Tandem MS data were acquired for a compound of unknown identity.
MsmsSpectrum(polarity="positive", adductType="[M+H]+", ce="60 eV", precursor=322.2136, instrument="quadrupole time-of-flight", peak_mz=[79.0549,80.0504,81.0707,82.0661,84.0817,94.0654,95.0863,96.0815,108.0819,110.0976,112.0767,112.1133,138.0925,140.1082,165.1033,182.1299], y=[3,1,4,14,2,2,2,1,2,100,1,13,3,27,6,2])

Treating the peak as [M+H]+ leaves a neutral of 322.2136 - 1.0073 = 321.2063 Da.
Elemental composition C17H27N3O3 (+3.4 ppm, RDBE 6), picked from 15 formulas within 10 ppm.
So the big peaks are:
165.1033 C9H13N2O+, loss of C8H15NO2
140.1082 C8H14NO+, loss of C9H14N2O2
138.0925 C8H12NO+, loss of C9H16N2O2
112.1133 C7H14N+, loss of C10H14N2O3
110.0976 C7H12N+, loss of C10H16N2O3
82.0661 C5H8N+, loss of C12H20N2O3
81.0707 C6H9+, loss of C11H19N3O3
Fragment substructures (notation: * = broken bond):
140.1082 *C1CN2CCCCC2CO1
138.0925 *C1CN2CCCCC2CO1
112.1133 *CC1CCCCN1C*
110.0976 *CC1CCCCN1C*
The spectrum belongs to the C17H27N3O3 compound C1CCC(CCc2nc(C3CN4CCCCC4CO3)no2)OC1.
